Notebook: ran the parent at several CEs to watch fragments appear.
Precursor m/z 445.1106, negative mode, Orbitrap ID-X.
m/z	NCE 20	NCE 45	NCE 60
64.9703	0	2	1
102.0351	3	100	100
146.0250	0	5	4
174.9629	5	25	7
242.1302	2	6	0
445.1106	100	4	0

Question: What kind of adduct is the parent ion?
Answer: [M-H]-
Question: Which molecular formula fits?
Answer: C21H23ClN4O3S
Question: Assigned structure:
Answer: O=c1c2ccccc2c(CNS(=O)(=O)c2cccc(Cl)c2)nn1CCN1CCCC1
